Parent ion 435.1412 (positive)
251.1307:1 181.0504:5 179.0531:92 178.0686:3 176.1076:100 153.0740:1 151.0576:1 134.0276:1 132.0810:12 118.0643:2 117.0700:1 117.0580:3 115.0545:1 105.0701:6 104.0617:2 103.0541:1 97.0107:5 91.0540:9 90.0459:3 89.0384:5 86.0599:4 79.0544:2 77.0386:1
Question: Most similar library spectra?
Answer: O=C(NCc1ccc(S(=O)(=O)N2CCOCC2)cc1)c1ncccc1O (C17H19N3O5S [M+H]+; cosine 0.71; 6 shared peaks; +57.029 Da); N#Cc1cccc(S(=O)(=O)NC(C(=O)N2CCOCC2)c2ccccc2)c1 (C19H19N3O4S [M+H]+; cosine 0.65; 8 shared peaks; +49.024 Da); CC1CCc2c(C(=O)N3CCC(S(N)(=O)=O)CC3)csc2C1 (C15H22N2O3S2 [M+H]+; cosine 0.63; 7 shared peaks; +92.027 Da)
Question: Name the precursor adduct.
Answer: [M+H]+
Question: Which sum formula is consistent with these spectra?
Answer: C21H26N2O4S2
Question: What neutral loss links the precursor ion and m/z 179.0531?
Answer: C11H16N2O3S
Question: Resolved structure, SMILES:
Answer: O=C(NCc1ccc(S(=O)(=O)N2CCOCC2)cc1)c1cc2c(s1)CCCCC2
Question: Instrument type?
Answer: Bruker timsTOF Pro 2
Question: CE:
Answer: 60 eV
Question: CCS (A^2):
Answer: 217.2
